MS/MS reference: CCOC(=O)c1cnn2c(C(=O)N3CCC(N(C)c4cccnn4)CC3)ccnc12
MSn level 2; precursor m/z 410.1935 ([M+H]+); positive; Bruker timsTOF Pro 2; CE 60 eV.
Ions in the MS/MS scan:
|| mz || abundance || assignment ||
|| 82.065 || 10 || C5H8N+ ||
|| 110.061 || 9 || C6H8NO+ ||
|| 110.072 || 40 || C5H8N3+ ||
|| 117.009 || 13 ||  ||
|| 118.041 || 32 || C6H4N3+ ||
|| 144.020 || 100 || C7H2N3O+ ||
|| 146.036 || 14 || C7H4N3O+ ||
|| 201.041 || 7 || C9H5N4O2+ ||
Collision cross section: 198.8
